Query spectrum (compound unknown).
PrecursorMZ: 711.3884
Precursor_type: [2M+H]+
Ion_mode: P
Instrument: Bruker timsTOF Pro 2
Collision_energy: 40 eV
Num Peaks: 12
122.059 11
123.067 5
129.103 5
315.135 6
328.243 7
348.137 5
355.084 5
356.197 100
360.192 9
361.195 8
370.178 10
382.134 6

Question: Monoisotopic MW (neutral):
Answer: 355.1896
Question: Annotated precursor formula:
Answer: C40H51N6O6+
Question: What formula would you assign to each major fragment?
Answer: 356.197 C20H26N3O3+, 122.059 C7H8NO+
Question: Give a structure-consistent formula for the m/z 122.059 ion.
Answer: C7H8NO+
Question: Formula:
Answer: C20H25N3O3
Question: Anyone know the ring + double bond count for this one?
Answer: 10
Question: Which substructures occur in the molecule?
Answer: amide; piperazine; pyrrolidine; furan
Question: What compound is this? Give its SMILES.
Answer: Cc1oc(C)c(C(=O)N2CC3CC2CN3C(=O)c2cc(C)n(C)c2)c1C
